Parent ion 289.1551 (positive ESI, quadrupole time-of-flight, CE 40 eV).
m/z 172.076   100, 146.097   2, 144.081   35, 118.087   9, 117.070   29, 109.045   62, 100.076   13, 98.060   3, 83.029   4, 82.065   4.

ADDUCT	[M+H]+
FORMULA	C16H20N2O3
PRECURSOR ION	C16H21N2O3+
FRAGMENTS	172.076 C11H10NO+, 144.081 C10H10N+, 118.087 C5H12NO2+, 100.076 C5H10NO+, 82.065 C5H8N+
SMILES	Cc1ccc2[nH]c(C(=O)N3CC(O)CC3CO)cc2c1C
